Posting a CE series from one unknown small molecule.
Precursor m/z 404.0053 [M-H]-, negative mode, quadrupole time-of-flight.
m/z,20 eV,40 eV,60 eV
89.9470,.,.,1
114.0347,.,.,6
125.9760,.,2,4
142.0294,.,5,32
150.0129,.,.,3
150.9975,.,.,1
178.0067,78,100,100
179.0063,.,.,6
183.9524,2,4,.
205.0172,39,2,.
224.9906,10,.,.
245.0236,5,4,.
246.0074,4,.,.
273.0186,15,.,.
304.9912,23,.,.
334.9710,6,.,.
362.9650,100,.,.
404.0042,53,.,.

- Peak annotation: 362.9650 C13H6ClN5O2S2-; 205.0172 C10H6ClN2O-
- Give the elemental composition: C16H12ClN5O2S2
- SMILES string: C=CCSc1nnc(NC(=O)c2nn(-c3cccc(Cl)c3)ccc2=O)s1
